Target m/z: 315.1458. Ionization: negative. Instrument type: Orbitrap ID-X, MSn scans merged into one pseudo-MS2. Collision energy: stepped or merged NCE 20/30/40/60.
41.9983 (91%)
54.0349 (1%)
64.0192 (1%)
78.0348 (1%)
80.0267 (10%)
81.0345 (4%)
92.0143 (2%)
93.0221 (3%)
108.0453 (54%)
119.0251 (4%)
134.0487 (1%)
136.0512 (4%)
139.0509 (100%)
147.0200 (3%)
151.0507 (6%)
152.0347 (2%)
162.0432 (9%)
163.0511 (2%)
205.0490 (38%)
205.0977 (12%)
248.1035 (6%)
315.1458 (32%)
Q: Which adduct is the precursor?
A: [M-H]-
Q: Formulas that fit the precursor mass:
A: C16H20N4O3 (-1.5 ppm), C10H21N8O2P (+1.8 ppm), C9H20N10OS (-3.6 ppm), C9H26ClN6O2P (-4.0 ppm); 20 CHNOPSFCl formulas within 5 ppm
Q: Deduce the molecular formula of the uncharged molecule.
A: C16H20N4O3
Q: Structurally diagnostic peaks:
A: 41.9983 = cyanate
Q: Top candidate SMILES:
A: CC(C)C(NC(=O)c1cccc(=O)n1C)c1nc(C2CC2)no1
